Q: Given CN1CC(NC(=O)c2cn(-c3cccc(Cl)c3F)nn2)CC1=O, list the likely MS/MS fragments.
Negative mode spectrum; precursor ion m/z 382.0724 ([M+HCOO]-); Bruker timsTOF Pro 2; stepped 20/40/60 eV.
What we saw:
small (<5%): 132.027, 182.005
medium (5-30%): 196.009, 210.000, 308.061
large (>30%): 168.002, 189.994, 336.066
